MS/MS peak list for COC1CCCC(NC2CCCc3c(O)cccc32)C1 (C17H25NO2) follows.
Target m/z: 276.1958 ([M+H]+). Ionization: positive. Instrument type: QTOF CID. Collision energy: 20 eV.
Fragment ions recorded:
81.0705[2], 98.0970[10], 113.0965[3], 130.1230[35], 147.0809[100], 276.1963[3]
